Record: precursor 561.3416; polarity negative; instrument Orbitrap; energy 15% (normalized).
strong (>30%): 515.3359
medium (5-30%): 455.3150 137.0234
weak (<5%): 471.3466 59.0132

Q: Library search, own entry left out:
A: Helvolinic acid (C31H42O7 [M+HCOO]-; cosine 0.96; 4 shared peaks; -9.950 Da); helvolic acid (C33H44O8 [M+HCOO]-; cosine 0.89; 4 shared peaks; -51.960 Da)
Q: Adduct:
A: [M+HCOO]-
Q: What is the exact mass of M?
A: 516.3451
Q: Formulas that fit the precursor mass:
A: C22H47F3N6O2S (+0.1 ppm), C19H46ClFN10O3 (+1.4 ppm), C25H46F2N6OS (+2.3 ppm), C31H48O6 (-3.3 ppm); 53 CHNOPSFCl formulas within 5 ppm
Q: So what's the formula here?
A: C31H48O6
Q: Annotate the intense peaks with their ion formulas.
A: 515.3359 C31H47O6-; 455.3150 C29H43O4-; 137.0234 C7H5O3-; 59.0132 C2H3O2-
Q: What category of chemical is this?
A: Steroids and steroid derivatives / Steroid esters
Q: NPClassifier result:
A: Terpenoids > Triterpenoids > Fusidane triterpenoids
Q: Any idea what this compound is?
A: fusidic acid
Q: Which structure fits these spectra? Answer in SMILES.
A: CC(=O)OC1CC2(C)C(CC(O)C3C4(C)CCC(O)C(C)C4CCC32C)C1=C(CCC=C(C)C)C(=O)O
Q: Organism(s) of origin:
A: Escherichia coli
